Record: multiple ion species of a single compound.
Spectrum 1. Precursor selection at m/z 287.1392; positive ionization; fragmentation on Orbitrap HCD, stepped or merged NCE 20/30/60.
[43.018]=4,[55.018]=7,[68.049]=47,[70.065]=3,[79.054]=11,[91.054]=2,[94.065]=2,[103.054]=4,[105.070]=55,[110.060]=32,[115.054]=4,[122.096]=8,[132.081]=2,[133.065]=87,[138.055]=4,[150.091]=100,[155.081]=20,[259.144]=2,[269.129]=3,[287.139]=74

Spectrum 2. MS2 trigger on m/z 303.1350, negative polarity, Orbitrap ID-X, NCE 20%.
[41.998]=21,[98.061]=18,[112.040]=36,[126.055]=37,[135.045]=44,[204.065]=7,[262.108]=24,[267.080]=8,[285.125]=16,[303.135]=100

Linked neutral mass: 304.1425 from 287.1392 as [M+H-H2O]+; 304.1423 from 303.1350 as [M-H]-
Formula: C16H20N2O4
Fragments: from the [M-H]- precursor, 262.108 C14H16NO4-; 135.045 C8H7O2-; 126.055 C6H8NO2-; 112.040 C5H6NO2-; 41.998 CNO-
Smiles: Cc1noc(C)c1CC(=O)NCC1(O)CCCc2occc21
